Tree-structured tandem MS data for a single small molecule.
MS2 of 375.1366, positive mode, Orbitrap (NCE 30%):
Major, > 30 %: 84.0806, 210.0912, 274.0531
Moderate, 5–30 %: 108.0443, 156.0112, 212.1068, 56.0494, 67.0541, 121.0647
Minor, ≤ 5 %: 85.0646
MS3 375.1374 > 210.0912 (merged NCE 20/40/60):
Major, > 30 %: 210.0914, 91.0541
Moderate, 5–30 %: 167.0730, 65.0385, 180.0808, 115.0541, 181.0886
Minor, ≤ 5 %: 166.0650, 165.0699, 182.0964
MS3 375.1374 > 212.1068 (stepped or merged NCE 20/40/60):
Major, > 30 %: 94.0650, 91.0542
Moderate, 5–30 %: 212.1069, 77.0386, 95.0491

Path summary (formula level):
C19H23N2O4S+ -(C5H11NO3S)-> C14H12NO+
C19H23N2O4S+ -(C5H9NO3S)-> C14H14NO+
1. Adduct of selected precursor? [M+H]+
2. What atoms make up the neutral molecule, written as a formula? C19H22N2O4S
3. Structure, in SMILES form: O=C(Cc1ccccc1)Nc1ccc(S(=O)(=O)NCC2CCCO2)cc1
